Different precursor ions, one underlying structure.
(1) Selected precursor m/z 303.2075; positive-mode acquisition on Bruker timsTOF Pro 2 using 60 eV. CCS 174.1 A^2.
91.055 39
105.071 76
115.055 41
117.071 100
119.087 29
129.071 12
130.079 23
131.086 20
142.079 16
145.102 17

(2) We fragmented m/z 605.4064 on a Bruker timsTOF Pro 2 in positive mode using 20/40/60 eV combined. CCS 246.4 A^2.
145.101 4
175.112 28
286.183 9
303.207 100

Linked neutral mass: 302.2002 from 303.2075 as [M+H]+, 302.1996 from 605.4064 as [2M+H]+
Assigned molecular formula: C18H26N2O2. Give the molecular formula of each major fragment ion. from the [M+H]+ precursor, 119.087 C9H11+, 117.071 C9H9+, 115.055 C9H7+, 105.071 C8H9+, 91.055 C7H7+. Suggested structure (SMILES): Cc1ccc(C2(C(=O)N3CCCC(N)C3)CCOCC2)cc1.
